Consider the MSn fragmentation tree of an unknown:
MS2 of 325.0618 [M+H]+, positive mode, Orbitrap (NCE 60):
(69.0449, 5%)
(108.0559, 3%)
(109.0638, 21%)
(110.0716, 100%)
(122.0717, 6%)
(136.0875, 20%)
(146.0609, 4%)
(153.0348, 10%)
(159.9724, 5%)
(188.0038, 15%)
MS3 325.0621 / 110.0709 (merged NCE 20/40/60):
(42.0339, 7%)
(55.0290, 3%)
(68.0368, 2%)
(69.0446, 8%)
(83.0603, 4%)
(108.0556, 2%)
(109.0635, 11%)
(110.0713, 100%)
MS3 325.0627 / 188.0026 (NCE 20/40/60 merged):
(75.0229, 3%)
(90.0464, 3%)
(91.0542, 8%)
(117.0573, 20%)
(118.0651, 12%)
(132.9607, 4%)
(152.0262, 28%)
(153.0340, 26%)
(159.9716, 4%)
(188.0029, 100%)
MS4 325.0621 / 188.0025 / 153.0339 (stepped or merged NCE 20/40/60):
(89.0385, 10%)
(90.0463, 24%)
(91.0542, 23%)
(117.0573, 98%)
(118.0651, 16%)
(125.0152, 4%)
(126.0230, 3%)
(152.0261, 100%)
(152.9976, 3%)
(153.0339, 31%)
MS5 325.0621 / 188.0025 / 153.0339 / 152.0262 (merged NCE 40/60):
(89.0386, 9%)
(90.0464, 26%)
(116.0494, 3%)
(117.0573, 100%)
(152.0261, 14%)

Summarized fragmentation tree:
C14H15Cl2N4O+, minus C9H7Cl2NO gives C5H8N3+
C14H15Cl2N4O+, minus C6H7N3O gives C8H8Cl2N+, minus Cl gives C8H8ClN+, minus H gives C8H7ClN+
Question: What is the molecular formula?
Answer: C14H14Cl2N4O
Question: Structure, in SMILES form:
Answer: CC(C(=O)Nc1cc(Cl)ccc1Cl)N1CCn2ccnc21
